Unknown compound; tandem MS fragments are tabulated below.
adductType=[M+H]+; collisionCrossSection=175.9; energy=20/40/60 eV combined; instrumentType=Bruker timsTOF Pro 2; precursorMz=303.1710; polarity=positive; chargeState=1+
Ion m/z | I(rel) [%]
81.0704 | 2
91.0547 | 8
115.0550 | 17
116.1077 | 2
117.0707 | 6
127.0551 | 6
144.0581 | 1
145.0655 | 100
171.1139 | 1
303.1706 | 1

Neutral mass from [M+H]+: 303.1710 - 1.0073 = 302.1637 Da.
At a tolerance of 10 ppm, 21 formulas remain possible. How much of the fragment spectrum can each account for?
C8H24FN6O3P +1.9 ppm, 21%
C17H22N2O3 +2.3 ppm, 100%
C11H23N6O2P +5.7 ppm, 14%
C15H19FN6 -6.0 ppm, 27%
C12H20F2N6O -9.7 ppm, 83%
Peak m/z 171.1139 is consistent with C8H15N2O2+, a subformula of C17H22N2O3 but not of C12H20F2N6O.
Of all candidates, C17H22N2O3 explains the product ions best (+2.3 ppm, RDBE 8).
Major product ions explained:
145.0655 C10H9O+, loss of C7H14N2O2
127.0551 C10H7+, loss of C7H16N2O3
117.0707 C9H9+, loss of C8H14N2O3
115.0550 C9H7+, loss of C8H16N2O3
91.0547 C7H7+, loss of C10H16N2O3
Putative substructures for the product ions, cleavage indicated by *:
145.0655 *Cc1oc2ccccc2c1C
The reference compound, Cc1c(CNC(=O)NC2CC(CCO)C2)oc2ccccc12, has the formula C17H22N2O3.
